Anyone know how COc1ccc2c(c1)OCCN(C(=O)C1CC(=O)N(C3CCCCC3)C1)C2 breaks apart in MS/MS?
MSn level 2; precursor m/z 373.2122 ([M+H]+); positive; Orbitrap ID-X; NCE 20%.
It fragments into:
strong, over 30%: 112.1121; 237.1600; 262.1075; 137.0598; 373.2118 | medium, 5 to 30%: 126.0549; 155.0815; 235.1443; 192.1020; 291.1342; 137.1073; 153.0659; 110.0964 | weak, up to 5%: 166.1230
